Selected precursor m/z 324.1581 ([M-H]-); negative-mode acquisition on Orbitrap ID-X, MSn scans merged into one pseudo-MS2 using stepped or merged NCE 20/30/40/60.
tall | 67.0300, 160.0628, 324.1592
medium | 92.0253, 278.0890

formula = C16H19N7O
name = rac-(1R,2R)-2-{[4-(1H-imidazol-1-yl)pyrimidin-2-yl]amino}-4-[(1H-pyrazol-1-yl)methyl]cyclopentan-1-ol
smiles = c1cnc(NC2CC(Cn3cccn3)CC2O)nc1-n1ccnc1
